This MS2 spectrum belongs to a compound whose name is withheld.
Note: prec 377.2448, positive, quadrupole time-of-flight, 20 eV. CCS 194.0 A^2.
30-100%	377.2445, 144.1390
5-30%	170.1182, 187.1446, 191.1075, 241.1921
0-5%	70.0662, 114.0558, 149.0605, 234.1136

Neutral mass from [M+H]+: 377.2448 - 1.0073 = 376.2375 Da.
Candidate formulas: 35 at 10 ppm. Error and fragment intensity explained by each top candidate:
C14H32N8O2S +1.7 ppm, 89%
C21H32N2O4 +3.5 ppm, 98%
C16H33ClN6O2 +5.8 ppm, 89%
Fragments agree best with C21H32N2O4, which has 7 rings plus double bonds and a +3.5 ppm error.
Major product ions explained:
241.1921 C13H25N2O2+, loss of C8H8O2
191.1075 C12H15O2+, loss of C9H18N2O2
187.1446 C9H19N2O2+, loss of C12H14O2
170.1182 C9H16NO2+, loss of C12H17NO2
144.1390 C8H18NO+, loss of C13H15NO3
Our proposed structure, C(C)(C)COC1CCN(C(=O)NCC(C)(C)c2ccc3c(c2)OCCO3)C1, matches the formula C21H32N2O4.
Stereo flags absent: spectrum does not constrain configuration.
